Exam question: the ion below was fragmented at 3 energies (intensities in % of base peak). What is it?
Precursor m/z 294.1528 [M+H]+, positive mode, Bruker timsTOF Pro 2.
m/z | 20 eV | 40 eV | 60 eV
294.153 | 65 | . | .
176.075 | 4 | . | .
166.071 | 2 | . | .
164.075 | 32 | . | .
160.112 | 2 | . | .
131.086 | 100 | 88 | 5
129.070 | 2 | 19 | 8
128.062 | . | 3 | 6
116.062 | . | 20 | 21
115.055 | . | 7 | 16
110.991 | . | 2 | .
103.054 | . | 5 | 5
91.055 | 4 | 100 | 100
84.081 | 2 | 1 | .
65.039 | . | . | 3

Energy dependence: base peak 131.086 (C10H11+) at low CE -> 91.055 (C7H7+) at high CE.
Top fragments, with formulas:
164.075 C6H14NO2S+; 131.086 C10H11+; 129.070 C10H9+; 116.062 C9H8+; 115.055 C9H7+; 91.055 C7H7+
Formula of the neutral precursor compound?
C16H23NO2S
Tentative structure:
CC1(CS(C)(=O)=O)CN(CC2CC2c2ccccc2)C1
